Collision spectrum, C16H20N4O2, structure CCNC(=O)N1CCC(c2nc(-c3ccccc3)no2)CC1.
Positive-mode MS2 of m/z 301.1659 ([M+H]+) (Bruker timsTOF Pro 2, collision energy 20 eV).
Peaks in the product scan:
x=256.109; RelativeIntensity=1.000; assignment=C14H14N3O2+
x=145.040; RelativeIntensity=0.629; assignment=C8H5N2O+
x=230.130; RelativeIntensity=0.488; assignment=C13H16N3O+
x=228.114; RelativeIntensity=0.224; assignment=C13H14N3O+
x=112.077; RelativeIntensity=0.186; assignment=C6H10NO+
x=301.167; RelativeIntensity=0.179; assignment=C16H21N4O2+
x=186.067; RelativeIntensity=0.041
x=84.082; RelativeIntensity=0.034; assignment=C5H10N+
x=110.061; RelativeIntensity=0.025; assignment=C6H8NO+
Ion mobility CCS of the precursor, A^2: 168.2
